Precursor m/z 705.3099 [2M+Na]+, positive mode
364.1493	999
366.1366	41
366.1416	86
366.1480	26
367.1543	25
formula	C16H27N3OS2
fragments	364.1493 C16H27N3NaOS2+
instrument	Bruker timsTOF Pro 2
collision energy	40 eV
ccs	260.9
